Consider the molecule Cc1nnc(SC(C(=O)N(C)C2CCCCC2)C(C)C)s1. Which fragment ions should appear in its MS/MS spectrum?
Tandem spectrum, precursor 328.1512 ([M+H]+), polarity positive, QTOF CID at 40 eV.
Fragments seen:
m/z 187.0368 : 1000, 83.0863 : 196, 215.0322 : 142, 132.9899 : 76, 140.1079 : 48, 139.0877 : 29.
Collision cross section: 177.7
